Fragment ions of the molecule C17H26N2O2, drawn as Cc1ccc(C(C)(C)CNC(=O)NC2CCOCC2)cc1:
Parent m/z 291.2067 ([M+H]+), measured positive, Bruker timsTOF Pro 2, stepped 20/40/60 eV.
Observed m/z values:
77.0392 27 C6H5+
79.0548 27 C6H7+
85.0656 186 C5H9O+
102.0921 999 C5H12NO+
103.0551 24
105.0708 341
119.0862 34 C9H11+
147.1177 64 C11H15+
190.1232 49 C12H16NO+
291.2071 108 C17H27N2O2+
